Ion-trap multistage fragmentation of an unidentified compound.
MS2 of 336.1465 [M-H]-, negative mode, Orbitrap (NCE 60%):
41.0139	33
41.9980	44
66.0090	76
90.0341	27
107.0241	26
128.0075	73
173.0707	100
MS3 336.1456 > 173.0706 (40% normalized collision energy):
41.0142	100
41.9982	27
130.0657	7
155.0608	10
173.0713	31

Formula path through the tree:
C18H18N5O2- -(C10H11O2)-> C8H7N5-
From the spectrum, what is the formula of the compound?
C18H19N5O2
Enter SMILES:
n1c(C)cc(OC2CN(C(=O)c3ccc(C)cc3C)C2)n2ncnc12
Can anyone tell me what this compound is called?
1-(2,4-dimethylbenzoyl)-3-({5-methyl-[1,2,4]triazolo[1,5-a]pyrimidin-7-yl}oxy)azetidine
